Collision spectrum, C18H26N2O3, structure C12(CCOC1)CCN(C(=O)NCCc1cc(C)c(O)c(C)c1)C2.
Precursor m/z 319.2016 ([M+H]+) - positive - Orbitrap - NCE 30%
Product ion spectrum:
55.0543,71 C4H7+; 81.0699,67 C6H9+; 82.0651,45 C5H8N+; 83.0855,71 C6H11+; 93.0699,223 C7H9+; 111.0805,400 C7H11O+; 124.0758,59 C7H10NO+; 126.0550,180 C6H8NO2+; 126.0914,122 C7H12NO+; 128.1070,256 C7H14NO+; 136.0758,60 C8H10NO+; 149.0962,849 C10H13O+; 154.0863,1000 C8H12NO2+; 171.1131,39 C8H15N2O2+; 319.2018,95 C18H27N2O3+
